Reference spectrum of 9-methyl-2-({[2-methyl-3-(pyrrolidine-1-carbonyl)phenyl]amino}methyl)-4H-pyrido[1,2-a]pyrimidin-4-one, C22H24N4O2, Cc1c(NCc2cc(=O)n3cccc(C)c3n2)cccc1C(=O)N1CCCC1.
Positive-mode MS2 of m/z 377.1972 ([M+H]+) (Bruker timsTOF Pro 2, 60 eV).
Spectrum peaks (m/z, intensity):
LOW:
93.0573, 107.0732
MID:
92.0498, 105.0576, 106.0657, 119.0608, 134.0609, 170.0604, 173.0718, 174.0792
HIGH:
145.0764, 146.0842
CCS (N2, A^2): 187.0
